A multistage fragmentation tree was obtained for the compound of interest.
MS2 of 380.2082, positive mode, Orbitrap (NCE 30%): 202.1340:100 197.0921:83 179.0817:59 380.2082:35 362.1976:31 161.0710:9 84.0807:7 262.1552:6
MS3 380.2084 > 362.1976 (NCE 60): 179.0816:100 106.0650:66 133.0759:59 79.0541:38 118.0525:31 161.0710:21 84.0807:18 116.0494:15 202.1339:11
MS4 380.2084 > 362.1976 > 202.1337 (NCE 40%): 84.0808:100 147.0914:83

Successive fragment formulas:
C21H26N5O2+ -(H2O)-> C21H24N5O+ -(C9H8N2O)-> C12H16N3+
{"adduct": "[M+H]+", "formula": "C21H25N5O2", "smiles": "CC1Cc2c(C(=O)N3CCC(c4c[nH]c5ncccc45)CC3)n[nH]c2C(C)O1"}
